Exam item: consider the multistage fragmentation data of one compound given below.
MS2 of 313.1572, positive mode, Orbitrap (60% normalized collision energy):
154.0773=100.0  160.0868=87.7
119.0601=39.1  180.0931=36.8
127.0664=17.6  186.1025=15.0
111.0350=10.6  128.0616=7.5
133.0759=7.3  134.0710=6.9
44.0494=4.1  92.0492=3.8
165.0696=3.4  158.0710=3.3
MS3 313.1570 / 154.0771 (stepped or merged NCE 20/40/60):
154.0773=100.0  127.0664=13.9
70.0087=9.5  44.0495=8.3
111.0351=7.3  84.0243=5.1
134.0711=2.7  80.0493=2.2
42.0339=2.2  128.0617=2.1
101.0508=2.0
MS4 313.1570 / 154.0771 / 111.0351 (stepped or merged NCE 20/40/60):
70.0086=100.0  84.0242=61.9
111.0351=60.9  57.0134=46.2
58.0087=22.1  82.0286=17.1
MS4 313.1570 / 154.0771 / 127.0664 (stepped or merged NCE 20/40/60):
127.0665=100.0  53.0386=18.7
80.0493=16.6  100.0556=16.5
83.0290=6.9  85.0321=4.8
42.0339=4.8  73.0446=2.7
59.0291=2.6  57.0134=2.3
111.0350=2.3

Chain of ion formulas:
C16H18FN6+, minus C9H9N3 gives C7H9FN3+, minus C2H5N gives C5H4FN2+
C16H18FN6+, minus C9H9N3 gives C7H9FN3+, minus CHN gives C6H8FN2+
Adduct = [M+H]+
Formula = C16H17FN6
Smiles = Cc1ncnc(N2CCN(c3nc4ccccc4[nH]3)CC2)c1F
